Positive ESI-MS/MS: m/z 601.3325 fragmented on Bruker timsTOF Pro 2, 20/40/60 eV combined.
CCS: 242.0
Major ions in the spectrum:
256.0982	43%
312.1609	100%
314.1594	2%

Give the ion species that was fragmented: [2M+Na]+
Formula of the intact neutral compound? C14H27NO3S
Output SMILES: C(=O)(CC1CCCCC1)NCCS(=O)(=O)C(C)(C)C
